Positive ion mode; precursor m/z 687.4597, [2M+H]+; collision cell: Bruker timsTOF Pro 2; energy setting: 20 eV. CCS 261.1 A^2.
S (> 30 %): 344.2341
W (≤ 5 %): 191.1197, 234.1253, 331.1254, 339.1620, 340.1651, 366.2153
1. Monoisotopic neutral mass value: 343.2260
2. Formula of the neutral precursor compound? C20H29N3O2
3. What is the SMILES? CC(=O)Nc1cccc2c1CCN(C(=O)NC1CCCCCCC1)C2
